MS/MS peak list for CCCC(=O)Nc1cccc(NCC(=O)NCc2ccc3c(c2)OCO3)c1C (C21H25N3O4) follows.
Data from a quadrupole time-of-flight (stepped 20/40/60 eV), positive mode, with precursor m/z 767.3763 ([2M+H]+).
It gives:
135.045:100[C8H7O2+] 205.134:6[C12H17N2O+] 262.156:9[C14H20N3O2+] 384.193:70[C21H26N3O4+]
CCS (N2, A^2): 272.5
